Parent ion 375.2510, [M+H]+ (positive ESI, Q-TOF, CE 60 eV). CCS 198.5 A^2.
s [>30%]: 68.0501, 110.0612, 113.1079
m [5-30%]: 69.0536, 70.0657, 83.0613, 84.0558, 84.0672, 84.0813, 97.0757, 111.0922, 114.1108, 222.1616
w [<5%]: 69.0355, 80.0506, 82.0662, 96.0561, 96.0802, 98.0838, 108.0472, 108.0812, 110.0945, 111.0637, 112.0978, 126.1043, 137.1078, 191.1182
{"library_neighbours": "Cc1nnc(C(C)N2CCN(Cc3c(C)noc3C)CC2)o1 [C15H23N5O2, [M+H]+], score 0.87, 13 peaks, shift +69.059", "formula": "C19H30N6O2", "fragments": "113.1079 C6H13N2+, 110.0612 C6H8NO+, 84.0813 C5H10N+, 84.0558 C3H6N3+, 68.0501 C4H6N+", "rdbe": "8", "smiles": "Cc1noc(C)c1CN1CCN(C(C)C(=O)Nc2ccnn2C(C)C)CC1", "name": "2-{4-[(3,5-dimethyl-1,2-oxazol-4-yl)methyl]piperazin-1-yl}-N-[1-(propan-2-yl)-1H-pyrazol-5-yl]propanamide"}
